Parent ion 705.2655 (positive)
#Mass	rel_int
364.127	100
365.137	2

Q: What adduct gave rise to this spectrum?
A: [2M+Na]+
Q: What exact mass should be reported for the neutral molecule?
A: 341.1376
Q: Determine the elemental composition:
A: C18H19N3O4
Q: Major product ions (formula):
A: 364.127 C18H19N3NaO4+
Q: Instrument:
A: Bruker timsTOF Pro 2
Q: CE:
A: 20/40/60 eV combined
Q: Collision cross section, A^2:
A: 258.7
